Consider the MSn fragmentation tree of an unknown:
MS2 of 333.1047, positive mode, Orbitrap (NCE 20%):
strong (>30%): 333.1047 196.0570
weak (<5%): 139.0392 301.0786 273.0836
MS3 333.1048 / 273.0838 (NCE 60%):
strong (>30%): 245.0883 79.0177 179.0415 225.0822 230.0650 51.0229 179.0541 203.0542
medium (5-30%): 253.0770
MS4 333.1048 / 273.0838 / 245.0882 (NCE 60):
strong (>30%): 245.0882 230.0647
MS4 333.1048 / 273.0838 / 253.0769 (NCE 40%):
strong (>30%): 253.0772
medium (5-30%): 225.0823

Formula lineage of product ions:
C17H15F2N2O3+, minus C2H4O2 gives C15H11F2N2O+, minus CO gives C14H11F2N2+
C17H15F2N2O3+, minus C2H4O2 gives C15H11F2N2O+, minus FH gives C15H10FN2O+
Q: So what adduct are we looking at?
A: [M+H]+
Q: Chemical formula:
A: C17H14F2N2O3
Q: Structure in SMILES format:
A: COCc1ccc(C(=O)Nc2cc(C)nc3c(F)cc(F)cc23)o1
